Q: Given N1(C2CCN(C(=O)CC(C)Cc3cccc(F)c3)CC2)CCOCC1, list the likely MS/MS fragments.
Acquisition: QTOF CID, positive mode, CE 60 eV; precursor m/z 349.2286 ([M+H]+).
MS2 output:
>30%:
109.045
5-30%:
84.081	146.053	161.076
<5%:
83.030	88.076	123.061	179.088
CCS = 176.6
